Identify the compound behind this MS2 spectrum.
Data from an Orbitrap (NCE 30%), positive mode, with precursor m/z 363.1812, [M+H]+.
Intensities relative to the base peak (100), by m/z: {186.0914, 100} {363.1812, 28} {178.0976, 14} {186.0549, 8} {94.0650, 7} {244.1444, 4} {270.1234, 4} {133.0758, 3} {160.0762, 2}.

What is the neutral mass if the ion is [M+H]+? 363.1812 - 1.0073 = 362.1739 Da.
Elemental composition C21H22N4O2 (-1.0 ppm, RDBE 13), picked from 33 formulas within 5 ppm.
So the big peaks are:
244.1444 C14H18N3O+, loss of C7H5NO
186.0914 C12H12NO+, loss of C9H11N3O
186.0549 C11H8NO2+, loss of C10H15N3
178.0976 C9H12N3O+, loss of C12H11NO
94.0650 C6H8N+, loss of C15H15N3O2
Portions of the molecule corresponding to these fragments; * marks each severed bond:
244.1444 *C1CCCN(C(=O)c2cc(C)nc(C3CC3)n2)C1
186.0914 *CCCC(C*)c1nc2ccccc2o1
178.0976 *N(*)C(=O)c1cc(C)nc(C2CC2)n1
Conclusion: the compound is Cc1cc(C(=O)N2CCCC(c3nc4ccccc4o3)C2)nc(C2CC2)n1, formula C21H22N4O2.
